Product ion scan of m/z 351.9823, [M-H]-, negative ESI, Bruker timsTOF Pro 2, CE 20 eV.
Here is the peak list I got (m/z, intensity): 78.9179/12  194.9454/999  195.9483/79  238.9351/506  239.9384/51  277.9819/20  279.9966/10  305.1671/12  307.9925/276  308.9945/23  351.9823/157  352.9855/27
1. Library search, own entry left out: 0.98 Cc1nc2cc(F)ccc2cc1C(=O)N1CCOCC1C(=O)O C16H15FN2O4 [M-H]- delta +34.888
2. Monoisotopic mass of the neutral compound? 352.9899
3. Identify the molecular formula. C14H12BrNO5
4. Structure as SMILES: O=C(O)C1COCCN1C(=O)c1cc2cc(Br)ccc2o1
5. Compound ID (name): 4-(5-bromo-1-benzofuran-2-carbonyl)morpholine-3-carboxylic acid
